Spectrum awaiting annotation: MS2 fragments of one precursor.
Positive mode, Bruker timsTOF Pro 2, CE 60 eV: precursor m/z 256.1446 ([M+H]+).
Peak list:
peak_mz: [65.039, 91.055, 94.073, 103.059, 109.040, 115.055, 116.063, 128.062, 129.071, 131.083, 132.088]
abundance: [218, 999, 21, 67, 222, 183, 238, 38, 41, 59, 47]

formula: C15H17N3O
smiles: c1(C(=O)NC2CCCc3ccccc32)cnn(C)c1
name: 1-methyl-N-(1,2,3,4-tetrahydronaphthalen-1-yl)-1H-pyrazole-4-carboxamide
